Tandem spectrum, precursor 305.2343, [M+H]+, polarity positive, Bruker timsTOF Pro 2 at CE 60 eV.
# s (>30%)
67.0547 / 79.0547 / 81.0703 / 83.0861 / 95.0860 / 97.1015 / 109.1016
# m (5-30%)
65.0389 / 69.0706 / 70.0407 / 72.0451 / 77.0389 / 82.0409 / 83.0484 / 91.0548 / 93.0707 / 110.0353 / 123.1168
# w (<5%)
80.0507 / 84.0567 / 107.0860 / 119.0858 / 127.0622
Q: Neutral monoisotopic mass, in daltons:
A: 304.2263
Q: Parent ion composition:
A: C17H29N4O+
Q: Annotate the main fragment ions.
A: 109.1016 C8H13+, 97.1015 C7H13+, 95.0860 C7H11+, 83.0861 C6H11+, 81.0703 C6H9+
Q: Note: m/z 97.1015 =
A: C7H13+
Q: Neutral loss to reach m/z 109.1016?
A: C9H16N4O
Q: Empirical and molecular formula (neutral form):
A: C17H28N4O
Q: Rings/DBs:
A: 6
Q: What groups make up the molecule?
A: amide
Q: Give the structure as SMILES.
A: O=C(Cn1ccnn1)NCC1(C2CCCCC2)CCCCC1
